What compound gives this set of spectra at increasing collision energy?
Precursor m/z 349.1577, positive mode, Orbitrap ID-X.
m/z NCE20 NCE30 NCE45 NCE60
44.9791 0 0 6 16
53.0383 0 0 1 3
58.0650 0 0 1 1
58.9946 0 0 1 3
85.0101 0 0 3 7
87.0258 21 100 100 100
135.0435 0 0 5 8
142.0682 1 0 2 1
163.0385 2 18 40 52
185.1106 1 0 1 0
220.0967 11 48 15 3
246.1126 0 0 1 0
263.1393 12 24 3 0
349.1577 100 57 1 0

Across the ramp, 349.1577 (C18H25N2O3S+) is the base peak at the low end and 87.0258 (C4H7S+) at the high end.
Adduct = [M+H]+
Fragments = 263.1393 C14H19N2O3+, 220.0967 C12H14NO3+, 163.0385 C9H7O3+, 87.0258 C4H7S+, 44.9791 CHS+
Formula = C18H24N2O3S
Smiles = COC(=O)c1ccc(C(=O)N2CCCN(C3CCSC3)CC2)cc1
